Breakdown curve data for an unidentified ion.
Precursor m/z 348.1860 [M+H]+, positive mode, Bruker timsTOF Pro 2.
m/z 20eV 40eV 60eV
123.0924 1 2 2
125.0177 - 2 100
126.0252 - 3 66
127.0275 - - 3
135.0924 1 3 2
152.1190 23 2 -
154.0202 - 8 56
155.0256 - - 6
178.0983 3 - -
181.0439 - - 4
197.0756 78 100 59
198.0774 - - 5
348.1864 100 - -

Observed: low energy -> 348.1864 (C17H26N5OS+) base peak; high energy -> 125.0177 (C5H5N2S+) base peak.
{"fragments": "197.0756 C9H13N2OS+, 152.1190 C8H14N3+, 126.0252 C5H6N2S+, 125.0177 C5H5N2S+", "formula": "C17H25N5OS", "smiles": "Cc1nc(CC(C)C)c(NC(=O)N2CCC(c3cnn(C)c3)C2)s1"}
